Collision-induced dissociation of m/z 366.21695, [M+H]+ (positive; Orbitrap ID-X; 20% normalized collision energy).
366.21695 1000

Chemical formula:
C22H27N3O2
